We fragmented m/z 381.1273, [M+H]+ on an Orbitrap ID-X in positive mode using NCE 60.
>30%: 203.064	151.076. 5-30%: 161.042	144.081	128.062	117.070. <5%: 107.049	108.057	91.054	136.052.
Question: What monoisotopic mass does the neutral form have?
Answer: 380.1195
Question: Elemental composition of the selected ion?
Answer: C21H21N2O3S+
Question: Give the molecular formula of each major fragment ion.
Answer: 203.064 C11H11N2S+, 151.076 C9H11O2+, 117.070 C9H9+
Question: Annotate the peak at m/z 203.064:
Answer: C11H11N2S+
Question: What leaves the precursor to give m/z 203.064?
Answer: C10H10O3
Question: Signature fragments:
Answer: 107.049 = hydroxybenzyl
Question: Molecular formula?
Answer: C21H20N2O3S
Question: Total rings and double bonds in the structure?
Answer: 13
Question: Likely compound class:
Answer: Naphthothiazoles
Question: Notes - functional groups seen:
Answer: amide, methoxy, benzene ring, thiazole
Question: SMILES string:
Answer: COc1ccc(CC(=O)Nc2nc3c(s2)CCc2ccccc2-3)cc1OC
